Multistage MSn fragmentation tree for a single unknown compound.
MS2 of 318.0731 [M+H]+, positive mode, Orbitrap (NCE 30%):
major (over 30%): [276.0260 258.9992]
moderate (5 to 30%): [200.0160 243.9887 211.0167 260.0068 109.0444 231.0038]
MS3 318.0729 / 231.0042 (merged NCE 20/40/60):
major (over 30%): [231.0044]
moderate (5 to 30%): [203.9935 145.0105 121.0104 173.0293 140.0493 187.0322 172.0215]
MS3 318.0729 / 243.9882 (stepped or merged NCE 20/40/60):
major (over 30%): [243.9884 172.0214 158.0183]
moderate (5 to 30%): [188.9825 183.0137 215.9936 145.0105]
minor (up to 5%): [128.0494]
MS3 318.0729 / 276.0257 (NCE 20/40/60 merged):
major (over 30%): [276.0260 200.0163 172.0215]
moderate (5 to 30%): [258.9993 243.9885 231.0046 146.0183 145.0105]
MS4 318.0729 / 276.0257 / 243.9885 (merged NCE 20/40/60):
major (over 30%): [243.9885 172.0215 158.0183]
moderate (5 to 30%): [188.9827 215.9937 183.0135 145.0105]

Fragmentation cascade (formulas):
C15H16N3OS2+, minus C4H9NO gives C11H7N2S2+
C15H16N3OS2+, minus C3H10N2 gives C12H6NOS2+
C15H16N3OS2+, minus C3H6 gives C12H10N3OS2+, minus H4N2 gives C12H6NOS2+
formula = C15H15N3OS2
smiles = c1(-c2cc3c(=O)n(N)c(SC(C)C)nc3s2)ccccc1
